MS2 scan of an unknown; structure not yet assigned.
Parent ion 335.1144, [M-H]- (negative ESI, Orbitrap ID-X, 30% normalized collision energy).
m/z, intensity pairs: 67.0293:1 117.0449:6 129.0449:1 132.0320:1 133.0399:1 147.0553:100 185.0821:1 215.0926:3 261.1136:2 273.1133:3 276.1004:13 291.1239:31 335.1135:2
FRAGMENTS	291.1239 C17H15N4O-, 273.1133 C17H13N4-
FORMULA	C18H16N4O3
RDBE	13
SMILES	COc1ccc(Nc2nccc(Nc3cccc(C(=O)O)c3)n2)cc1
